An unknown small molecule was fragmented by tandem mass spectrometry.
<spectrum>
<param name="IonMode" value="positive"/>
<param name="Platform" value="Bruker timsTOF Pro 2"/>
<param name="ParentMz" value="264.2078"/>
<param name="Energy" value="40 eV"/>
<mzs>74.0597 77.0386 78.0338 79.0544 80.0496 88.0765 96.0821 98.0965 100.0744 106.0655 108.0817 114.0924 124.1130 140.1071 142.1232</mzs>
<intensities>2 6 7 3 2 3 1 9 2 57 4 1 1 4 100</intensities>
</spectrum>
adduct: [M+H]+
fragments: 142.1232 C8H16NO+, 106.0655 C7H8N+, 98.0965 C6H12N+
formula: C15H25N3O
smiles: CC(NCC1CCN(CCO)CC1)c1cccnc1
